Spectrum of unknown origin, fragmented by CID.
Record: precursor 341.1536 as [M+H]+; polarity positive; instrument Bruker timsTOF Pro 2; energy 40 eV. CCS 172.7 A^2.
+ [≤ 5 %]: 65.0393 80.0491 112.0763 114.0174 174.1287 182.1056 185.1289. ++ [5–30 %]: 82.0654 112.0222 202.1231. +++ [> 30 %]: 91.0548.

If [M+H]+ is correct, the neutral compound is 341.1536 - 1.0073 = 340.1463 Da.
Formula: C16H24N2O4S, +1.9 ppm, RDBE 6 (one of 59 candidates at 10 ppm).
Major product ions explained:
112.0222 C5H6NS+, loss of C11H19NO4
91.0548 C7H7+, loss of C9H18N2O4S; benzyl/tropylium
82.0654 C5H8N+, loss of C11H17NO4S
Give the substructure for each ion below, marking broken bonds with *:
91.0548 *Cc1ccccc1
82.0654 *C1CCN(*)CC1
Match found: C16H24N2O4S / O=C(NCCCO)C1CCN(S(=O)(=O)Cc2ccccc2)CC1
